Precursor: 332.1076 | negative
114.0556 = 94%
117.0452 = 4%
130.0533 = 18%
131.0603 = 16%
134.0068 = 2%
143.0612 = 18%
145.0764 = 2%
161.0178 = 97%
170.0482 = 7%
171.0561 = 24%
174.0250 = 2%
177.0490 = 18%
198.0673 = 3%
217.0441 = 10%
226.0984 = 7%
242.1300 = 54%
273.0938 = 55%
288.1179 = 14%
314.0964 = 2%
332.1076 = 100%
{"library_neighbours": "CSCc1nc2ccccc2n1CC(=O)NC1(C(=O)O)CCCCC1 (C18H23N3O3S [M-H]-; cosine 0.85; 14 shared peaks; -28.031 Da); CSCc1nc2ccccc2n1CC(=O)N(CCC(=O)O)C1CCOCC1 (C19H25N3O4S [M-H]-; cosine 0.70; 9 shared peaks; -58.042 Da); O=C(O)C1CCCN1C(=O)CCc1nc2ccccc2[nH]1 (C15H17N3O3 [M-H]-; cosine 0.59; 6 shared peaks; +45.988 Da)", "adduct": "[M-H]-", "candidate_formulas": "C16H19N3O3S (+0.5 ppm), C9H22ClFN5O3P (+4.8 ppm), C18H17F2NO3 (-8.3 ppm); 65 CHNOPSFCl formulas within 10 ppm", "formula": "C16H19N3O3S", "fragments": "242.1300 C14H16N3O-, 161.0178 C8H5N2S-, 114.0556 C5H8NO2-", "smiles": "CSCc1nc2ccccc2n1CC(=O)N1CCCC1C(=O)O", "instrument": "Bruker timsTOF Pro 2", "collision_energy": "20/40/60 eV combined", "ccs": "179.6"}
